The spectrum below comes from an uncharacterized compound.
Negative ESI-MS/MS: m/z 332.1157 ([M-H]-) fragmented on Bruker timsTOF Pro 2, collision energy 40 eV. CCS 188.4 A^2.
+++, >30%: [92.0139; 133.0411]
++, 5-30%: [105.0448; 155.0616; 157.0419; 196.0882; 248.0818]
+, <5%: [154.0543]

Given [M-H]-, one obtains M = 332.1157 + 1.0073 = 333.1230 Da.
Accurate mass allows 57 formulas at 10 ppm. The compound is C18H15N5O2 (+1.2 ppm, 14 rings plus double bonds).
Peak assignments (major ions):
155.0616 C10H7N2-, loss of C8H7N3O2
133.0411 C7H5N2O-, loss of C11H9N3O
105.0448 C6H5N2-, loss of C12H9N3O2
The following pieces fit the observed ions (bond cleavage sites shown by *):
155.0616 *c1cccc(-n2ccc(C)n2)c1
133.0411 *c1cc(-c2ccco2)[nH]n1
Spectrum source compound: [nH]1nc(C(=O)Nc2cccc(-n3ccc(C)n3)c2)cc1-c1ccco1, C18H15N5O2.
